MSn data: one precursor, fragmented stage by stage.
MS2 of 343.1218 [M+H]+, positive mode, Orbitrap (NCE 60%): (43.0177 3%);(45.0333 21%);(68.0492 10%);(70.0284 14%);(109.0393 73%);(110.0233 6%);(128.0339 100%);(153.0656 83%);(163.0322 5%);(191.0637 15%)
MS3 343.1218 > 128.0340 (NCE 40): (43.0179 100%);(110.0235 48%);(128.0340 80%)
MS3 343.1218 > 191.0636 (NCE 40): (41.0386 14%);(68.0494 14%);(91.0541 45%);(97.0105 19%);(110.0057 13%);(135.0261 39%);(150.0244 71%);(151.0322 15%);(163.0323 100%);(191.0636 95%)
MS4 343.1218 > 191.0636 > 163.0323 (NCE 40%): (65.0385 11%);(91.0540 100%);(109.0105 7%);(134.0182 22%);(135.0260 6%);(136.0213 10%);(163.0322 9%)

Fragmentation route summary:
C17H19N4O2S+ -(C7H8N2O2)-> C10H11N2S+ -(C2H4)-> C8H7N2S+
{"formula": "C17H18N4O2S", "smiles": "Cc1cc(C(=O)NCCn2nc(-c3cccs3)cc2C2CC2)no1"}
